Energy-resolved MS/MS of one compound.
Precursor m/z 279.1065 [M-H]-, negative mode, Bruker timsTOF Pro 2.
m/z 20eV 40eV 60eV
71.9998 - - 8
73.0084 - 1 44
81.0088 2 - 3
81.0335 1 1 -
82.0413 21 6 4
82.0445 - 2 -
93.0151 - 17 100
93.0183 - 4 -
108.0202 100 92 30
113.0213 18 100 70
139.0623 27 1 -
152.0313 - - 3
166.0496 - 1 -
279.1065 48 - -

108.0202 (C4H2N3O-) is most intense at low collision energy but is overtaken by 93.0151 (C6H2F-) at high collision energy.
1. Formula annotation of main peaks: 139.0623 C5H7N4O-; 113.0213 C6H3F2-; 108.0202 C4H2N3O-; 93.0151 C6H2F-; 82.0413 C3H4N3-; 73.0084 C6H-
2. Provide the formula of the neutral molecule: C13H14F2N4O
3. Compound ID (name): 1-[1-(3,4-difluorophenyl)ethyl]-1-methyl-3-(1H-pyrazol-4-yl)urea
4. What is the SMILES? CC(c1ccc(F)c(F)c1)N(C)C(=O)Nc1cn[nH]c1
